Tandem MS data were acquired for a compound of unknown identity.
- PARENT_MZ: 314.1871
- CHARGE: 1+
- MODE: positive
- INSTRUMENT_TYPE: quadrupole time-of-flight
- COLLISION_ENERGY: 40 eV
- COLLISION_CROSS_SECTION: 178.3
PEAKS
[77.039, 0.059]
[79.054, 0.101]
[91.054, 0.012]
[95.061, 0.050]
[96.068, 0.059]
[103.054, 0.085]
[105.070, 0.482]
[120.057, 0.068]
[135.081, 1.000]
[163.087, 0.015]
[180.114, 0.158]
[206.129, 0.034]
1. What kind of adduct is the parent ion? [M+H]+
2. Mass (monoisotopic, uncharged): 313.1790
3. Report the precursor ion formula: C18H24N3O2+
4. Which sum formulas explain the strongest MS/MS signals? 180.114 C9H14N3O+; 135.081 C9H11O+; 105.070 C8H9+
5. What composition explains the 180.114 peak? C9H14N3O+
6. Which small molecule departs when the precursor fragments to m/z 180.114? C9H10O
7. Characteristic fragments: 77.039 = phenyl
8. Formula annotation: C18H23N3O2
9. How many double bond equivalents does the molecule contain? 9
10. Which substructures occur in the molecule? methoxy; aniline nitrogen; benzene ring; pyridine; morpholine
11. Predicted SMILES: C1CN(c2ccc(NC(C)c3ccccc3OC)nc2)CCO1
